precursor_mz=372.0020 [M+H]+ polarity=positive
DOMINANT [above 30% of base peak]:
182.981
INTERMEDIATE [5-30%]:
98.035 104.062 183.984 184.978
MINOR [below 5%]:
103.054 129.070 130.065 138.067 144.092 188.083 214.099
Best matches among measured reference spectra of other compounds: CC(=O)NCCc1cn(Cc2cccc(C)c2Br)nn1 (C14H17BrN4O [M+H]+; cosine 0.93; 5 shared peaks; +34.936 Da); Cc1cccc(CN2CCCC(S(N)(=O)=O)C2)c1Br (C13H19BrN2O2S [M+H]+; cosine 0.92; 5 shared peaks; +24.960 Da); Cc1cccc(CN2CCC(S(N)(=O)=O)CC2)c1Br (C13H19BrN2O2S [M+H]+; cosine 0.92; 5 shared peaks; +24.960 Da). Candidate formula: C13H14BrN3O3S. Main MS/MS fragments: 182.981 C8H8Br+, 104.062 C8H8+, 98.035 C3H4N3O+. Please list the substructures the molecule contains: sulfone, benzene ring, aryl bromide. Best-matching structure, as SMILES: C=CCn1c(S(=O)(=O)Cc2ccc(Br)cc2C)n[nH]c1=O. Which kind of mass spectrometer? Bruker timsTOF Pro 2. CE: 40 eV. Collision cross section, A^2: 246.9.
